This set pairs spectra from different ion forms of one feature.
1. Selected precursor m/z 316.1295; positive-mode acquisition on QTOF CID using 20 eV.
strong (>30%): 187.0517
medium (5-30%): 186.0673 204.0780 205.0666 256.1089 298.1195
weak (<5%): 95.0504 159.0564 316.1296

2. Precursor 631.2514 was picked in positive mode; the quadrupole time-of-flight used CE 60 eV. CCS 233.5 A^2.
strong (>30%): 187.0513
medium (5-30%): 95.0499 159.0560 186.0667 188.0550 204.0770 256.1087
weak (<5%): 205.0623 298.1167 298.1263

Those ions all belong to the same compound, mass 315.1222 from 316.1295 as [M+H]+; 315.1221 from 631.2514 as [2M+H]+.
Candidate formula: C16H17N3O4
Formula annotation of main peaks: from the [2M+H]+ precursor, 256.1087 C14H14N3O2+; 204.0770 C10H10N3O2+; 187.0513 C10H7N2O2+; 186.0667 C10H8N3O+; 159.0560 C9H7N2O+
Deduced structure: O=C(O)CC1(NC(=O)c2cccc(-n3cc[nH]c3=O)c2)CCC1
